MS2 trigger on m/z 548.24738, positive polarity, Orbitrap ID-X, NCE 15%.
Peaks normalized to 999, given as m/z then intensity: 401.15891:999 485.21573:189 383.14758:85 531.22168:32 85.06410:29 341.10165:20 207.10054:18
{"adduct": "[M+NH4]+", "formula": "C28H34O10", "groups": "lactone, alcohol, methoxy, benzene ring", "smiles": "COc1cc2c(c(OC)c1OC)-c1c3cc4c(c1OCC(C)C(C)(O)C(=O)OC2C(C)(O)C(C)C3)OCO4", "name": "Gomisin D"}
